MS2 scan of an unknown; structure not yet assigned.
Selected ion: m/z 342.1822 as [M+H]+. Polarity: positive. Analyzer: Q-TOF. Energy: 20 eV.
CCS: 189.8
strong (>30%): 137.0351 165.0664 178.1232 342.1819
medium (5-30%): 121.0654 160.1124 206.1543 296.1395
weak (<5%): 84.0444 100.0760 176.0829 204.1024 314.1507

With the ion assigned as [M+H]+, the free molecule has mass 342.1822 - 1.0073 = 341.1749.
Candidates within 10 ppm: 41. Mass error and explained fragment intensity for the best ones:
C19H23N3O3 +2.9 ppm, 100%
C14H24ClN7O +5.4 ppm, 99%
C13H24N7O2P +5.9 ppm, 99%
Rather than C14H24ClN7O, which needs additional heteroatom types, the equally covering C19H23N3O3 is selected (+2.9 ppm, RDBE 10).
How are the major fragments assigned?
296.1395 C17H18N3O2+, loss of ethanol (C2H6O)
204.1024 C12H14NO2+, loss of C7H10N2O
178.1232 C11H16NO+, loss of C8H8N2O2
165.0664 C8H9N2O2+, loss of C11H15NO
160.1124 C11H14N+, loss of C8H10N2O3
137.0351 C6H5N2O2+, loss of C13H19NO
121.0654 C8H9O+, loss of C11H15N3O2
Give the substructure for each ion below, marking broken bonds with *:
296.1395 *c1ncccc1NC(=O)N1CC(C)OC(c2ccccc2)C1
204.1024 *C(=O)N1CC(C)OC(c2ccccc2)C1
178.1232 *N1CC(C)OC(c2ccccc2)C1
165.0664 *C(=O)Nc1cccnc1OCC
Identified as C1(C)CN(C(=O)Nc2cccnc2OCC)CC(c2ccccc2)O1 (molecular formula C19H23N3O3).
The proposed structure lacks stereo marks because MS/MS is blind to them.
